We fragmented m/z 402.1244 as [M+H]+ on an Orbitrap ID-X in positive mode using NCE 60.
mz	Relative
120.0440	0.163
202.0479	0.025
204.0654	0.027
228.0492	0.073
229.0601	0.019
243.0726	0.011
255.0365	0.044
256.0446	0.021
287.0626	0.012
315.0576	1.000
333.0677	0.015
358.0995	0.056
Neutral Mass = 401.1187
Formula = C20H17F2N3O4
Fragments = 358.0995 C18H14F2N3O3+, 315.0576 C16H9F2N2O3+, 228.0492 C13H6F2N2+
Neutral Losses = C4H9NO (morpholine) to 315.0576
Groups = ester, methoxy, benzene ring, morpholine, pyrimidine, aryl fluoride
Smiles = COC(=O)c1ccc2c(=O)n(-c3cc(F)cc(F)c3)c(N3CCOCC3)nc2c1
Name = METHYL 3-(3,5-DIFLUOROPHENYL)-2-(MORPHOLIN-4-YL)-4-OXO-3,4-DIHYDROQUINAZOLINE-7-CARBOXYLATE
